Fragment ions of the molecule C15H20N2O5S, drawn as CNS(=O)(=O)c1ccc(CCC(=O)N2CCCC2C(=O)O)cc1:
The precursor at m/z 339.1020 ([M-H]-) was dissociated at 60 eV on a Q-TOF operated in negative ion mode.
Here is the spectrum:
114.056,100 (C5H8NO2-)
103.056,9 (C8H7-)
93.997,9 (CH4NO2S-)
132.082,5 (C9H10N-)
167.016,4 (C8H7O2S-)
119.050,4
147.045,3
64.970,2 (HO2S-)
139.995,2 (C6H4O2S-)
CCS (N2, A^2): 169.7
